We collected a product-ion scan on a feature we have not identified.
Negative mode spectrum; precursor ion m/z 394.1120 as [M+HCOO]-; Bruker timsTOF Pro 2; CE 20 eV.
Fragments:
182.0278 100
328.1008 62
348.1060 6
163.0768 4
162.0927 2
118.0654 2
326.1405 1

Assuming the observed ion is [M+HCOO]-, M is 394.1120 - 44.9982 = 349.1138 Da.
Accurate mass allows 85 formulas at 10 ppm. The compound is C18H20FNO3S (-2.9 ppm, 9 rings plus double bonds).
Main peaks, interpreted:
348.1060 C18H19FNO3S-, loss of formic acid from the adduct (CH2O2)
328.1008 C18H18NO3S-, loss of CH3FO2
182.0278 C8H8NO2S-, loss of C11H13FO3
Which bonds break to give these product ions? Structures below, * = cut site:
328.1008 *c1ccccc1S(=O)(=O)CCNC(=O)CCc1cccc(C)c1
182.0278 *NCCS(=O)(=O)c1ccccc1*
Match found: C18H20FNO3S / Cc1cccc(CCC(=O)NCCS(=O)(=O)c2ccccc2F)c1
Isomers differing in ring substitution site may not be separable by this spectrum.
